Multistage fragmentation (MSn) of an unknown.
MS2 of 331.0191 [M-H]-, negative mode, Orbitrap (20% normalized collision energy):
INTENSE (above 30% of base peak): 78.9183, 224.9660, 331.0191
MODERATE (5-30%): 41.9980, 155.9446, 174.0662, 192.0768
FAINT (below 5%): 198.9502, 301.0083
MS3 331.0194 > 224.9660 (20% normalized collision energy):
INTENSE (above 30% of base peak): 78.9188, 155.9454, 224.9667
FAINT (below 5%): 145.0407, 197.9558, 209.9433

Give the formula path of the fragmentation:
C14H12BrN4O- -(C6H6N2)-> C8H6BrN2O-
Provide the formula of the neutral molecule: C14H13BrN4O. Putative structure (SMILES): O=C(NC1CN(c2ccccn2)C1)c1cncc(Br)c1.
